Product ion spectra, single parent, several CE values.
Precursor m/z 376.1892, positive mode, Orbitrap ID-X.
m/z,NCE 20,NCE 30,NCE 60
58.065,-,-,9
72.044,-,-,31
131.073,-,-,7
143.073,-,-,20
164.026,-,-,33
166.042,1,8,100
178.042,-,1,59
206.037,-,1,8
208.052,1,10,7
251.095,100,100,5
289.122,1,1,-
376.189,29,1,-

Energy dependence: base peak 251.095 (C13H16ClN2O+) at low CE -> 166.042 (C9H9ClN+) at high CE.
Adduct: [M+H]+
Fragments: 251.095 C13H16ClN2O+, 208.052 C11H11ClNO+, 178.042 C10H9ClN+, 166.042 C9H9ClN+, 164.026 C9H7ClN+, 143.073 C10H9N+, 72.044 C3H6NO+
Formula: C19H26ClN5O
Smiles: CC(C)Cn1ncnc1CN1CC(CC(=O)N(C)C)c2cc(Cl)ccc21
